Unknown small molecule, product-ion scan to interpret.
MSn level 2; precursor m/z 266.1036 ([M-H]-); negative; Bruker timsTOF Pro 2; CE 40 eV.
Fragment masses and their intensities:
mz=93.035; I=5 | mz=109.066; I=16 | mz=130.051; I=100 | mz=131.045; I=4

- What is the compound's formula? C13H17NO5
- What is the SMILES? Cc1ccc(CCC(=O)N2CCOC(C(=O)O)C2)o1
- Structure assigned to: 4-[3-(5-methylfuran-2-yl)propanoyl]morpholine-2-carboxylic acid
